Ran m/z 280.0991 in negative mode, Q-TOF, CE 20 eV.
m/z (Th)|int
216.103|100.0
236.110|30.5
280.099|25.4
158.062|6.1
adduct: [M-H]-
neutral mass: 281.1063
formula: C14H16FNO4
precursor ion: C14H15FNO4-
fragments: 236.110 C13H15FNO2-, 216.103 C13H14NO2-
neutral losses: CO2 (carbon dioxide) to 236.110
smiles: O=C(CC1CCOCC1)Nc1ccc(C(=O)O)cc1F
name: 3-fluoro-4-[2-(oxan-4-yl)acetamido]benzoic acid
